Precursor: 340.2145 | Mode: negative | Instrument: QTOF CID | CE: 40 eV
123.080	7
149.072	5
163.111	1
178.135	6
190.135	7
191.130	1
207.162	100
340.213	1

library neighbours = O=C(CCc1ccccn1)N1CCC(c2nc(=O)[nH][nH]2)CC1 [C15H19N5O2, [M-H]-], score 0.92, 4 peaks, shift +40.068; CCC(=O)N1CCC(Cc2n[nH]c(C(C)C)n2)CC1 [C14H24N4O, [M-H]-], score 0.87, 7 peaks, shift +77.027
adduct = [M-H]-
formula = C19H27N5O
precursor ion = C19H26N5O-
rdbe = 9
groups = amide; pyridine; piperidine
smiles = n1[nH]c(C(C)C)nc1CC1CCN(C(=O)CCc2ccncc2)CC1
